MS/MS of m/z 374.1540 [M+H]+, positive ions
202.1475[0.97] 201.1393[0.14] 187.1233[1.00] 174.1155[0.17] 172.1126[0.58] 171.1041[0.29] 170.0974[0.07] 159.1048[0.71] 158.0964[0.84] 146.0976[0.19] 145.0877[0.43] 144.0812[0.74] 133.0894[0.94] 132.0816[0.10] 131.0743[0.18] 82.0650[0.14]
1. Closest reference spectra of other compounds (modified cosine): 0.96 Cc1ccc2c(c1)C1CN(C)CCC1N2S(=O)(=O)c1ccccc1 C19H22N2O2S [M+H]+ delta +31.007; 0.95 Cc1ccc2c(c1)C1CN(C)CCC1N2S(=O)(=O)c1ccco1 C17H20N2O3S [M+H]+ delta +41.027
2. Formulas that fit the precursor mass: C19H21ClFN5 (-0.6 ppm), C19H23N3O3S (+1.9 ppm), C10H28N7O2PS2 (-4.4 ppm); 87 CHNOPSFCl formulas within 10 ppm
3. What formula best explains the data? C19H23N3O3S
4. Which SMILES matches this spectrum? COc1ccc(S(=O)(=O)N2c3ccc(C)cc3C3CN(C)CCC32)cn1
5. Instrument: Bruker timsTOF Pro 2
6. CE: 40 eV
7. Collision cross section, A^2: 187.4
